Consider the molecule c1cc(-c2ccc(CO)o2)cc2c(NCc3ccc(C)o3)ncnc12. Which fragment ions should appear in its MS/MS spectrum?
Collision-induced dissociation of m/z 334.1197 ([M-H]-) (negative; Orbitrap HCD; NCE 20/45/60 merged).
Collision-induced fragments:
up to 5%: 57.0342 192.0561 195.0556 206.0716 262.0977 264.0775. 5 to 30%: 168.0564 210.0666 220.0509 238.0615 240.0771. over 30%: 334.1183.
